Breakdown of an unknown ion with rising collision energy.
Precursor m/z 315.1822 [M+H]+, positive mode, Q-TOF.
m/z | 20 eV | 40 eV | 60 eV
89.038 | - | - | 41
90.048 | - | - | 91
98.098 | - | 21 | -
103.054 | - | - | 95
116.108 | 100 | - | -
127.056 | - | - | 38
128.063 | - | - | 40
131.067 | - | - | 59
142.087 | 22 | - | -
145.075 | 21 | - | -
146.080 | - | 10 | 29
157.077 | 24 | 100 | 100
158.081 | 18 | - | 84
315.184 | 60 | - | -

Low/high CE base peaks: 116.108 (C6H14NO+) / 157.077 (C10H9N2+).
Fragment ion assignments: 157.077 C10H9N2+; 145.075 C9H9N2+; 142.087 C7H12NO2+; 116.108 C6H14NO+; 98.098 C6H12N+; 90.048 C7H6+; 89.038 C7H5+. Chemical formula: C17H22N4O2. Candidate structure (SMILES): O=C(NCc1ccc(-n2cccn2)cc1)N1CCCC(CO)C1.
